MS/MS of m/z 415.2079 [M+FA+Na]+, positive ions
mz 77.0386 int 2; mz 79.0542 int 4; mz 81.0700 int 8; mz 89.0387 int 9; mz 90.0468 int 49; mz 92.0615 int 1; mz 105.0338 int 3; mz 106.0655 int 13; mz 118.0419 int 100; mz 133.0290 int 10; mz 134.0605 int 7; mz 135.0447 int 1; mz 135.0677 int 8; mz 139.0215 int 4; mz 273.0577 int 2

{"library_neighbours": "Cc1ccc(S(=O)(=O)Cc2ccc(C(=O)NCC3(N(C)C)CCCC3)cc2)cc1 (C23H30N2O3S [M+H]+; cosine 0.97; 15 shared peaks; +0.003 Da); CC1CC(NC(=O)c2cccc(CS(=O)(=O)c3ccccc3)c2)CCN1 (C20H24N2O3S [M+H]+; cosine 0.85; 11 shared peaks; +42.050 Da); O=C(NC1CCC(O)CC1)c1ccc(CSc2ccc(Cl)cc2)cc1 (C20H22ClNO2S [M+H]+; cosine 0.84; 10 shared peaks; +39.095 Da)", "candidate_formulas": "C11H28F2N6O4 (-2.3 ppm), C17H26N6O2 (+4.3 ppm), C14H30ClF3N4 (+6.0 ppm), C9H25F3N10O (-9.5 ppm); 25 CHNOPSFCl formulas within 10 ppm", "formula": "C17H26N6O2", "smiles": "CC(C)c1cc(NC(=O)CNC2CCc3nc(C(C)C)nn3C2)on1", "instrument": "Bruker timsTOF Pro 2", "collision_energy": "60 eV", "ccs": "214.5"}
